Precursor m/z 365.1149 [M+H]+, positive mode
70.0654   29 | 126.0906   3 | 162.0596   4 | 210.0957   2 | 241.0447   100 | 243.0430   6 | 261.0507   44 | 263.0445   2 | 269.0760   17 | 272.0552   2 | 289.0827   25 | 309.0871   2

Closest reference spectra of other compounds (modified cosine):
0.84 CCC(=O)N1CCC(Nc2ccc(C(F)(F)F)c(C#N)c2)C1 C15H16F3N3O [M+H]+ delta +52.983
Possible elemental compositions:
C15H19F3N2O3S (+2.1 ppm), C15H22ClF5S (+7.0 ppm), C10H18ClFN10S (-9.0 ppm), C11H21ClF3N4O2P (+9.2 ppm); 129 CHNOPSFCl formulas within 10 ppm
Top-ranked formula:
C15H19F3N2O3S
Signature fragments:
70.0654 = pyrrolinium (proline/pyrrolidine immonium)
Substructure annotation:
amide; sulfone; aniline nitrogen; benzene ring; pyrrolidine; trifluoromethyl
Putative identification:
1-(3-{[4-methanesulfonyl-2-(trifluoromethyl)phenyl]amino}pyrrolidin-1-yl)propan-1-one
In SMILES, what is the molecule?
CCC(=O)N1CCC(Nc2ccc(S(C)(=O)=O)cc2C(F)(F)F)C1
Instrument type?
Bruker timsTOF Pro 2
Energy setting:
40 eV
Collision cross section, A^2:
181.6
